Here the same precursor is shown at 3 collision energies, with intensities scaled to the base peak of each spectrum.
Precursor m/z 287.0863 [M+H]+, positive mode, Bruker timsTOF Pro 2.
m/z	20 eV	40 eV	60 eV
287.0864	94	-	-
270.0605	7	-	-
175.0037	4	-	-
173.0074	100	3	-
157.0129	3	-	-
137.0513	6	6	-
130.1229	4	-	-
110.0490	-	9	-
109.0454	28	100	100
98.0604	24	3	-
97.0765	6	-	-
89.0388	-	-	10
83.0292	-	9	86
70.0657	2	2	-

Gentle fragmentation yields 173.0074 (C7H6FO2S+) as the main ion, while stronger fragmentation makes 109.0454 (C7H6F+) the main ion.
FORMULA: C12H15FN2O3S
NAME: 4-fluoro-3-methyl-N-(6-oxopiperidin-3-yl)benzene-1-sulfonamide
SMILES: Cc1cc(S(=O)(=O)NC2CCC(=O)NC2)ccc1F
